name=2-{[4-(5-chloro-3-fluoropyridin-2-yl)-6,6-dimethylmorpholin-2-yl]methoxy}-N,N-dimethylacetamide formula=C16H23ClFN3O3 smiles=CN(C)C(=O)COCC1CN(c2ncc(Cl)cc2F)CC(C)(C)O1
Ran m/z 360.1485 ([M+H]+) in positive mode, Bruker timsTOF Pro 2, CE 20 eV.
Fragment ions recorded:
strong (>30%): 288.0915 360.1491
medium (5-30%): 142.0870 185.0282 342.1388
weak (<5%): 86.0611 130.0870 257.0862
